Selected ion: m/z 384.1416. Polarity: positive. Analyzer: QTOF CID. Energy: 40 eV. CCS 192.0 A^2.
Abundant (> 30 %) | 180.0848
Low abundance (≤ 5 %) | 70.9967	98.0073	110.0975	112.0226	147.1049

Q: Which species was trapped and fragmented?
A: [M+H]+
Q: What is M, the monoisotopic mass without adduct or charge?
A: 383.1337
Q: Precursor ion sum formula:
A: C17H26N3O3S2+
Q: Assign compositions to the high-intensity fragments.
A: 180.0848 C10H14NS+, 98.0073 C4H4NS+
Q: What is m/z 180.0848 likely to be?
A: C10H14NS+
Q: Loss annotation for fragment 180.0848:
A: C7H12N2O3S
Q: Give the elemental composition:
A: C17H25N3O3S2
Q: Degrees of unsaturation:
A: 7
Q: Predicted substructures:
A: sulfone, thiazole
Q: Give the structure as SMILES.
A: CC(C)(C)c1nc(CS(=O)(=O)Cc2csc(C3CCCCC3)n2)no1
